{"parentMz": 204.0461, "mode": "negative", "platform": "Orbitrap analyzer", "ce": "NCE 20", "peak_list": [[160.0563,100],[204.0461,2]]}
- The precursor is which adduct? [M-H]-
- Which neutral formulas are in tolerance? C6H9ClFN5 (+1.6 ppm), C11H8FNO2 (-2.6 ppm), C14H7NO (+3.0 ppm)
- What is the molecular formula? C11H8FNO2
- Mass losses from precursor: CO2 (carbon dioxide) to 160.0563
- What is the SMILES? OC(=O)c1c[nH]cc1-c1ccc(F)cc1
